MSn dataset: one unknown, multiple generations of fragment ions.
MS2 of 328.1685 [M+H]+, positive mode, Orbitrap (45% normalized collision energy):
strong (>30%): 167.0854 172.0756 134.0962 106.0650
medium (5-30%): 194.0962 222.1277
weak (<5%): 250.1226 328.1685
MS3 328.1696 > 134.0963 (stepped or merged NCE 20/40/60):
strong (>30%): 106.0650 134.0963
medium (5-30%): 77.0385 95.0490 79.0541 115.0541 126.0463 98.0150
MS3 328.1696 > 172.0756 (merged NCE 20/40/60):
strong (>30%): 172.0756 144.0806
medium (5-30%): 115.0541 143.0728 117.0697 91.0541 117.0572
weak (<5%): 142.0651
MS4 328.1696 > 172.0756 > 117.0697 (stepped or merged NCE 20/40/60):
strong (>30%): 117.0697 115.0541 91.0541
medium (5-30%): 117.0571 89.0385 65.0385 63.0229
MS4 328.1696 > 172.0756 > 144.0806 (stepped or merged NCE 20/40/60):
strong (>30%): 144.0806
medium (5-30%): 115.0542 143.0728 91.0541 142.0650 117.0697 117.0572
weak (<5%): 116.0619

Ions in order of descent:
C23H22NO+ -(C14H10O)-> C9H12N+
C23H22NO+ -(C12H12)-> C11H10NO+ -(C2HNO)-> C9H9+
C23H22NO+ -(C12H12)-> C11H10NO+ -(CO)-> C10H10N+
Q: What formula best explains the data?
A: C23H21NO
Q: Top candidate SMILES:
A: O=C(C(c1ccccc1)c1ccccc1)N1CCCc2ccccc21
